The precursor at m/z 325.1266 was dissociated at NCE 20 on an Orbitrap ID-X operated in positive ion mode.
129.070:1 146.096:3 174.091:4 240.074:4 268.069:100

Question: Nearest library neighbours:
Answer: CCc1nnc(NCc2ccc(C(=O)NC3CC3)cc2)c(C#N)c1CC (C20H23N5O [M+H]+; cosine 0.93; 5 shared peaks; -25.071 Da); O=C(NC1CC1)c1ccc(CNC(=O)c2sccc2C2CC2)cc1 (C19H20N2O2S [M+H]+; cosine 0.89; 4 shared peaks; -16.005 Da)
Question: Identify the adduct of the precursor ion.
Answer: [M+H]+
Question: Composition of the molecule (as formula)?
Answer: C15H15F3N4O
Question: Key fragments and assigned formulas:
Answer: 268.069 C12H9F3N3O+; 240.074 C11H9F3N3+; 174.091 C11H12NO+; 146.096 C10H12N+
Question: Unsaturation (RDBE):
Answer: 9
Question: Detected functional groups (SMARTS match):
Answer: amide, benzene ring, pyrazole, trifluoromethyl
Question: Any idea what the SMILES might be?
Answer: Nc1cn(Cc2ccc(C(=O)NC3CC3)cc2)nc1C(F)(F)F
